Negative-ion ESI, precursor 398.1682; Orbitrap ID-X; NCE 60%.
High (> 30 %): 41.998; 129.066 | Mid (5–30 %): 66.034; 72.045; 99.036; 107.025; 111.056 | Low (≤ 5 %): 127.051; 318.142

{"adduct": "[M-H]-", "formula": "C19H24F3N3O3", "smiles": "CC(=O)N1CC(O)CC1C(=O)NC1CN(CC(F)(F)F)CC1c1ccccc1"}
